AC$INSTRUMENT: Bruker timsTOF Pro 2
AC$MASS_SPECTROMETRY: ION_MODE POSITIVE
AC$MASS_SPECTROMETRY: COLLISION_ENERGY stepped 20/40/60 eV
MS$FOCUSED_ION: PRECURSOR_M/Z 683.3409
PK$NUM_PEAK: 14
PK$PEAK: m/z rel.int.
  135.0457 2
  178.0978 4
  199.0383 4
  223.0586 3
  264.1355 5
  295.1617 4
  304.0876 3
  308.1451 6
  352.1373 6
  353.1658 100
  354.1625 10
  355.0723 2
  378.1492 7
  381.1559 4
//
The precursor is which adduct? [2M+Na]+. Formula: C19H23FN2O2.
